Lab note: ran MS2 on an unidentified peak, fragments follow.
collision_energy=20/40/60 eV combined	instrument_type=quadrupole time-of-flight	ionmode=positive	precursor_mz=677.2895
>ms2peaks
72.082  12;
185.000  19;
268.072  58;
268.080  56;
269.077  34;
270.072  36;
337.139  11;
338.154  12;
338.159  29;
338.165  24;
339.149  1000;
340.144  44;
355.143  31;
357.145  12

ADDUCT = [2M+H]+
FORMULA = C15H22N4O3S
GROUPS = amide, tertiary amine, sulfonamide, pyridine, piperidine, pyrrolidine
SMILES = c1c(C(=O)N2CCCC(N3CCCC3)C2)ccnc1S(N)(=O)=O
